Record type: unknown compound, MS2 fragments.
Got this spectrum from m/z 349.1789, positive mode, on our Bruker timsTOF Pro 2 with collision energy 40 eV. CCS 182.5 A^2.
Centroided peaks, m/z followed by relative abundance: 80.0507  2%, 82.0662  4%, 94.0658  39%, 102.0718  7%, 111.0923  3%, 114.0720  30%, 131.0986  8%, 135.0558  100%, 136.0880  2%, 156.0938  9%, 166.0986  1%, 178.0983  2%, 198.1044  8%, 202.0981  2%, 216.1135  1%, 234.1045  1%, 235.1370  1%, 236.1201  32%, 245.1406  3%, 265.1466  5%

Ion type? [M+H]+
Monoisotopic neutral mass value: 348.1710
What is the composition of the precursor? C16H22FN6O2+
Annotated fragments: 236.1201 C12H15FN3O+, 198.1044 C9H13FN3O+, 156.0938 C7H11FN3+, 135.0558 C7H7N2O+, 114.0720 C6H9FN+
m/z 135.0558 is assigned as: C7H7N2O+
Which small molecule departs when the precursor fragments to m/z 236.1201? C4H7N3O
State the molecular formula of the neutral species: C16H21FN6O2
Total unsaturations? 9
Which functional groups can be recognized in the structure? amide; tertiary amine; pyrrolidine; pyrazole
Top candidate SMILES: Cc1nc(CN2CC(F)CC2CNC(=O)c2n[nH]c3c2CCC3)no1
